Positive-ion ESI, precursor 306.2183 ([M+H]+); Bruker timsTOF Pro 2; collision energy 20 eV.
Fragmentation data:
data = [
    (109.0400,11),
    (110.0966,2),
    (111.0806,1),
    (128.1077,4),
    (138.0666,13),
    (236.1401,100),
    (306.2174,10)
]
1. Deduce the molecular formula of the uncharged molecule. C17H27N3O2
2. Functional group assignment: amide, pyrazole
3. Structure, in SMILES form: C1(C2CCOC2)CN(C(=O)c2cc(C)nn2C(CC)CC)C1
